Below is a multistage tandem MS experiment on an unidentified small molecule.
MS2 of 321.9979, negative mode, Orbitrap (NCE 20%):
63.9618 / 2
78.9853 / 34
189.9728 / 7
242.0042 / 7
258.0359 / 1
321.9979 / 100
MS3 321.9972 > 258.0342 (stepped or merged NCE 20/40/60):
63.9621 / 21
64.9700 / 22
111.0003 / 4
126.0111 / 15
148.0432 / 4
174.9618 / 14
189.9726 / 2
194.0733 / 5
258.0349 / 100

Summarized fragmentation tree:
C11H13ClNO4S2- -(O2S)-> C11H13ClNO2S-
adduct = [M-H]-
formula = C11H14ClNO4S2
smiles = CC1(NS(=O)(=O)c2ccc(Cl)cc2)CCS(=O)(=O)C1
name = 4-chloro-N-(3-methyl-1,1-dioxothiolan-3-yl)benzenesulfonamide
